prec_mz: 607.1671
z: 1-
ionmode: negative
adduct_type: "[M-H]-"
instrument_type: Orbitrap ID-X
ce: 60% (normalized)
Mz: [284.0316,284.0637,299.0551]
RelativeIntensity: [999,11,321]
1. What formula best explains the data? C28H32O15
2. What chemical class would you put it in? Phenylpropanoids and polyketides > Flavonoids
3. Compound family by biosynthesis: Shikimates and Phenylpropanoids > Flavonoids
4. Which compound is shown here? Neodiosmin
5. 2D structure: COc1ccc(-c2cc(=O)c3c(O)cc(OC4OC(CO)C(O)C(O)C4OC4OC(C)C(O)C(O)C4O)cc3o2)cc1O
6. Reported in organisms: Citrus maxima, Citrus reticulata, Citrus deliciosa and others
